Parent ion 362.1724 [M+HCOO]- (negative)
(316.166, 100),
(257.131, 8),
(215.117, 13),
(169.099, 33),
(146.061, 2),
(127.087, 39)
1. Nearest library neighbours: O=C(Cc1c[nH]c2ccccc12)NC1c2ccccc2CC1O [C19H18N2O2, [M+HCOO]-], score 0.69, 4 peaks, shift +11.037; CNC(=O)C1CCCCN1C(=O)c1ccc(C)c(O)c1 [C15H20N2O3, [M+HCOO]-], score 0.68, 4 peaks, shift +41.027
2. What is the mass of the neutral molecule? 317.1739
3. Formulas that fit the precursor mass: C17H23N3O3 (+0.8 ppm), C12H24ClN7O (+3.5 ppm), C15H22F3N3O (+8.5 ppm); 23 CHNOPSFCl formulas within 10 ppm
4. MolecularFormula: C17H23N3O3
5. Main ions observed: 316.166 C17H22N3O3-, 257.131 C15H17N2O2-, 169.099 C8H13N2O2-, 127.087 C6H11N2O-
6. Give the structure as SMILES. O=C(C)NC(CC(=O)N1CCN(C(C)=O)CC1)c1ccccc1
7. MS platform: Bruker timsTOF Pro 2
8. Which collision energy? 20/40/60 eV combined
9. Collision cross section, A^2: 187.1
